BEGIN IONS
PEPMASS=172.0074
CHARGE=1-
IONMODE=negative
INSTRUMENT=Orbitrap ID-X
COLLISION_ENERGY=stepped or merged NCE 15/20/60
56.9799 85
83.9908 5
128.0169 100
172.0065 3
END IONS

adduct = [M-H]-
formula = C6H7NO3S
fragments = 128.0169 C5H6NOS-; 83.9908 C3H2NS-
groups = carboxylic acid, alcohol, thiazole
name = 2-(1-hydroxyethyl)-1,3-thiazole-5-carboxylic acid
smiles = CC(O)c1ncc(C(=O)O)s1
